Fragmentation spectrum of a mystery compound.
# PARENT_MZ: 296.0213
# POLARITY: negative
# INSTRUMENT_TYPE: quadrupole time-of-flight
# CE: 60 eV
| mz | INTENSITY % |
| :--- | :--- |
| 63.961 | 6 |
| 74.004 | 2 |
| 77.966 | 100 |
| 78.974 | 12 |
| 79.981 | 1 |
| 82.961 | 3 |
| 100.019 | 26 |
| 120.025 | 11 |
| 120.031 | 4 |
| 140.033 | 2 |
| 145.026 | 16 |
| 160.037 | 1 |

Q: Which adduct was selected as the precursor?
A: [M-H]-
Q: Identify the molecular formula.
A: C10H10F3NO4S
Q: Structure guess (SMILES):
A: O=C(O)CCNS(=O)(=O)c1ccccc1C(F)(F)F
